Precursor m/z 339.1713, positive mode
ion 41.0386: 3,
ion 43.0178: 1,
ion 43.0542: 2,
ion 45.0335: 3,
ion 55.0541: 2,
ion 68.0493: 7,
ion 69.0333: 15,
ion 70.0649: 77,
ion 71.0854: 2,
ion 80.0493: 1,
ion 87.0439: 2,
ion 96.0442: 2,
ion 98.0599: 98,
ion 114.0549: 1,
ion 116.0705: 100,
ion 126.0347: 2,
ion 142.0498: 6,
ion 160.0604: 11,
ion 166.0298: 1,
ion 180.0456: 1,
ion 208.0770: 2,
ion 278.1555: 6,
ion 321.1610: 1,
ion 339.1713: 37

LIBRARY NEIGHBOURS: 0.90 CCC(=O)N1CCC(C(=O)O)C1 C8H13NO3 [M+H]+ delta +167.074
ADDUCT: [M+H]+
CANDIDATE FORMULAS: C15H25F3N2OS (+0.2 ppm), C17H23FN2O4 (-0.5 ppm), C11H27N6O2PS (-4.0 ppm); 23 CHNOPSFCl formulas within 5 ppm
FORMULA: C17H23FN2O4
DIAGNOSTIC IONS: 70.0649 = pyrrolinium (proline/pyrrolidine immonium)
RDBE: 7
SMILES: CC(C)CCOc1ccc(NC(=O)N2CCC(C(=O)O)C2)cc1F
INSTRUMENT: Orbitrap ID-X, MSn scans merged into one pseudo-MS2
COLLISION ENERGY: merged NCE 20/30/40/60
